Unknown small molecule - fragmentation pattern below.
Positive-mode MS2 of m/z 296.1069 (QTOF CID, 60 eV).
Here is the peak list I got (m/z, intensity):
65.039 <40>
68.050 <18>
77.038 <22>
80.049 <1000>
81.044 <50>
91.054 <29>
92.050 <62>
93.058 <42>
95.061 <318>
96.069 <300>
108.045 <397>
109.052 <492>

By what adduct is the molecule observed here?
[M+H]+
Theoretical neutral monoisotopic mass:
295.0991
Ion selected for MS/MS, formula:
C13H18N3O3S+
Peak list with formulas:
109.052 C6H7NO+, 108.045 C6H6NO+, 96.069 C5H8N2+, 95.061 C5H7N2+, 80.049 C5H6N+
Identify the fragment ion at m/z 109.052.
C6H7NO+
Lost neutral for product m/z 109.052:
C7H11N2O2S
Diagnostic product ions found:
77.038 = phenyl
Candidate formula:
C13H17N3O3S
Unsaturation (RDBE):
7
List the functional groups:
aniline nitrogen; sulfonamide; benzene ring; pyrazole
Structure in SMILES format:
CCOc1ccccc1NS(=O)(=O)c1c(C)n[nH]c1C
